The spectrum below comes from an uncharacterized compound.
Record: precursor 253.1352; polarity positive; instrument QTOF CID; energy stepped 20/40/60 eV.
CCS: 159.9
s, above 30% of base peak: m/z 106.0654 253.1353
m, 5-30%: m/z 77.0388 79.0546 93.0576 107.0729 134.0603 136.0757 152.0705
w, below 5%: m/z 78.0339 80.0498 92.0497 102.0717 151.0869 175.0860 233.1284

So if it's [M+H]+, the molecule itself is 253.1352 - 1.0073 = 252.1279 Da.
At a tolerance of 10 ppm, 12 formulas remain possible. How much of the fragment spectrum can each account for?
C6H17FN8S -0.7 ppm, 92%
C13H17FN2O2 +2.1 ppm, 100%
C16H16N2O +6.6 ppm, 92%
m/z 102.0717 fits C5H9FN+ from C13H17FN2O2 but has no sub-formula in C16H16N2O.
Given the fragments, C13H17FN2O2 is the most plausible formula (+2.1 ppm; RDBE 6).
Taking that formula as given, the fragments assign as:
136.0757 C8H10NO+, loss of C5H8FNO
134.0603 C8H8NO+, loss of C5H10FNO
107.0729 C7H9N+, loss of C6H9FNO2
106.0654 C7H8N+, loss of C6H10FNO2
102.0717 C5H9FN+, loss of C8H9NO2
93.0576 C6H7N+, loss of C7H11FNO2
77.0388 C6H5+, loss of C7H13FN2O2
Proposed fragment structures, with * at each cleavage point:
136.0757 *C(=O)c1cncc(CC)c1
134.0603 *C(=O)c1cncc(CC)c1
107.0729 *c1cncc(CC)c1
106.0654 *c1cncc(CC)c1
Confirmed: CCc1cncc(C(=O)N2CC(F)CC2CO)c1 (C13H17FN2O2).
Mirror-image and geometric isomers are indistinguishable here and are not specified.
